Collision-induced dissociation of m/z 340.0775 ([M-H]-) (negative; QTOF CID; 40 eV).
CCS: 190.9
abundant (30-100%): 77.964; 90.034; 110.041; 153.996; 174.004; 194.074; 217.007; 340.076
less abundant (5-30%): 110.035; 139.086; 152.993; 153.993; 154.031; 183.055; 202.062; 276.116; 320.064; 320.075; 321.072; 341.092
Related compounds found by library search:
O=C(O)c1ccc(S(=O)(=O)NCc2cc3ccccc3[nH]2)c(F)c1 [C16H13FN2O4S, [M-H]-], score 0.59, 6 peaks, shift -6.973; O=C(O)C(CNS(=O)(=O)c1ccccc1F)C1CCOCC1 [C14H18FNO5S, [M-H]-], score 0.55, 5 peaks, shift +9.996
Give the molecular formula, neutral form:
C14H16FN3O4S
Assigned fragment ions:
153.996 C6H4NO2S-; 110.041 C6H5FN-; 77.964 NO2S-
Deduced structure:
NS(=O)(=O)c1ccc(C(=O)N2C3CCC2CC(=O)NC3)cc1F
